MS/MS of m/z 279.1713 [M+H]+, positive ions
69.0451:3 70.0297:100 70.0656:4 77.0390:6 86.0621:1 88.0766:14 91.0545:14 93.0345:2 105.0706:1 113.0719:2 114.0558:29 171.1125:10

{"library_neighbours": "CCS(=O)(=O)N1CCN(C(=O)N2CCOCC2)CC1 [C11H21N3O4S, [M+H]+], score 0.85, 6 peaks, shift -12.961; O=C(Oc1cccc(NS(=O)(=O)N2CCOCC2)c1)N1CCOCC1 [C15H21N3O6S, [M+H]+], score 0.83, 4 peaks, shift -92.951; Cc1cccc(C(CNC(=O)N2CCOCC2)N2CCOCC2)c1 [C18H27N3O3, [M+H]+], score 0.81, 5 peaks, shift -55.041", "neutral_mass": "278.1630", "candidate_formulas": "C14H27ClO3 (-3.1 ppm), C15H22N2O3 (+3.5 ppm), C9H23N6O2P (+7.2 ppm); 14 CHNOPSFCl formulas within 10 ppm", "formula": "C15H22N2O3", "fragments": "171.1125 C8H15N2O2+; 114.0558 C5H8NO2+; 91.0545 C7H7+; 88.0766 C4H10NO+; 70.0297 C3H4NO+", "smiles": "Cc1cccc(OCC(C)NC(=O)N2CCOCC2)c1", "instrument": "Bruker timsTOF Pro 2", "collision_energy": "60 eV"}
